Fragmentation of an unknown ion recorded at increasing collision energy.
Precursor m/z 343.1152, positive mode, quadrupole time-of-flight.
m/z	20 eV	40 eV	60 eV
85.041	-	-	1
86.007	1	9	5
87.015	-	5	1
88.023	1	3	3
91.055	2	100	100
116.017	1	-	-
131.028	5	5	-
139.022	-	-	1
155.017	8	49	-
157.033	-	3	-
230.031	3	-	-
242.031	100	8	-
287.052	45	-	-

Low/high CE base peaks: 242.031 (C10H12NO2S2+) / 91.055 (C7H7+).
- Precursor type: [M+H]+
- Annotate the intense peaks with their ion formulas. 287.052 C11H15N2O3S2+; 242.031 C10H12NO2S2+; 155.017 C7H7O2S+; 91.055 C7H7+
- Deduce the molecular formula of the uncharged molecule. C15H22N2O3S2
- Proposed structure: Cc1cccc(S(=O)(=O)N2CSCC2C(=O)NC(C)(C)C)c1
- Can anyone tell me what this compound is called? N-tert-butyl-3-(3-methylbenzenesulfonyl)-1,3-thiazolidine-4-carboxamide
